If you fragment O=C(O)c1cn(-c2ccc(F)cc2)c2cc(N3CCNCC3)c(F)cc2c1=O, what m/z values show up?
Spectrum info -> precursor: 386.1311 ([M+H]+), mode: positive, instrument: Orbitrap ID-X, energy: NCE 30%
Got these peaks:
M/Z	height
386.1310	0.14
342.1422	1.00
322.1348	0.16
299.1001	0.75
198.0220	0.37
